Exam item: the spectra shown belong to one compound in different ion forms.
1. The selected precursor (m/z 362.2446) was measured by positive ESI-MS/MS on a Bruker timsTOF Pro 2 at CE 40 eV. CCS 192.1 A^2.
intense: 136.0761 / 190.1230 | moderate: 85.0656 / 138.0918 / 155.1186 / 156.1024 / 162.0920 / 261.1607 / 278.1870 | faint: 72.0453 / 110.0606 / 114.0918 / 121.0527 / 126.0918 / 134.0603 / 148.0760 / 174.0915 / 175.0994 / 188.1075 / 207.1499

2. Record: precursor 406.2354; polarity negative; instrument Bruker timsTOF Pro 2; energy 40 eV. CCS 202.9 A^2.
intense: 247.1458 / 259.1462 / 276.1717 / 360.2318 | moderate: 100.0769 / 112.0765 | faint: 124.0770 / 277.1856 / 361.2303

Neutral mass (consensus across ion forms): 361.2373 from 362.2446 as [M+H]+; 361.2372 from 406.2354 as [M+HCOO]-
FORMULA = C20H31N3O3
FRAGMENTS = from the [M+H]+ precursor, 278.1870 C15H24N3O2+; 190.1230 C12H16NO+; 162.0920 C10H12NO+; 138.0918 C8H12NO+; 136.0761 C8H10NO+
SMILES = COc1ccccc1N1CCC(NC(=O)CCNC(=O)CC(C)C)CC1
NAME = N-(2-{[1-(2-methoxyphenyl)piperidin-4-yl]carbamoyl}ethyl)-3-methylbutanamide
